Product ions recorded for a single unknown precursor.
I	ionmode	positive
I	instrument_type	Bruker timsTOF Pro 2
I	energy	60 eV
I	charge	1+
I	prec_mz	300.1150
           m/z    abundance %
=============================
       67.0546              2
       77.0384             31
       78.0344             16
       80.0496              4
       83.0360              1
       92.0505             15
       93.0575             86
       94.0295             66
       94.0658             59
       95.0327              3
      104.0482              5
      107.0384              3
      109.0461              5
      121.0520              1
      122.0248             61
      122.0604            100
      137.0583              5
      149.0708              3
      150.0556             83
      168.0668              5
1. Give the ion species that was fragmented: [M+H]+
2. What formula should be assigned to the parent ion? C16H15FN3O2+
3. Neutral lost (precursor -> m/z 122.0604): C9H7FN2O
4. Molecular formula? C16H14FN3O2
5. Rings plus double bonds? 11
6. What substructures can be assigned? benzene ring, aryl fluoride
7. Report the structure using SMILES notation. Cc1ccc(-c2noc(-c3coc(C4CCC4)n3)n2)cc1F
